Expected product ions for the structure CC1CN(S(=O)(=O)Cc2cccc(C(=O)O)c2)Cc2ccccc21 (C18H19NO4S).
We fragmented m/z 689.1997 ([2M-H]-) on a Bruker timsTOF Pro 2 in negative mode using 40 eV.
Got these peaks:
tall, above 30% of base peak: 344.097 | medium, 5-30%: 300.108 | short, below 5%: 155.017, 199.007, 210.060
